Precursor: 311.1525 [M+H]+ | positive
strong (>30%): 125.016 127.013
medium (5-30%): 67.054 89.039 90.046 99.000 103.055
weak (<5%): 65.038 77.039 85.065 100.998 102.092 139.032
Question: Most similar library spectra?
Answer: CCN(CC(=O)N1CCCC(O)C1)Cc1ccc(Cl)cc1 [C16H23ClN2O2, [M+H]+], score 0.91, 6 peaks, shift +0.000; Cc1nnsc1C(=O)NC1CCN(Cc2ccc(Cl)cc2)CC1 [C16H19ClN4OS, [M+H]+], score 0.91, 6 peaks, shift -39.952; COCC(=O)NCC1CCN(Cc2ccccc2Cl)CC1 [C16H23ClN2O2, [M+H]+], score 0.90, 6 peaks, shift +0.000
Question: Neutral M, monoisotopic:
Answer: 310.1448
Question: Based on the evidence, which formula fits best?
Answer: C16H23ClN2O2
Question: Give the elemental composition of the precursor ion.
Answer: C16H24ClN2O2+
Question: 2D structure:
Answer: CC(C)C(NC(=O)NC1CCOCC1)c1ccccc1Cl
Question: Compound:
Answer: 1-[1-(2-chlorophenyl)-2-methylpropyl]-3-(oxan-4-yl)urea
Question: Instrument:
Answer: Bruker timsTOF Pro 2
Question: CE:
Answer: 60 eV
Question: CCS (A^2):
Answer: 169.5
